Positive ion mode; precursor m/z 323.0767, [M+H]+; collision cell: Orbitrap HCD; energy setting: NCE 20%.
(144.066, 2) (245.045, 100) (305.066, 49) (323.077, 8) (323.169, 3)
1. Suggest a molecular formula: C15H14O8
2. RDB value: 9
3. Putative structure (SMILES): COC(=O)c1c(O)c(O)cc2oc3c(c(=O)c12)COC(C)(O)C3
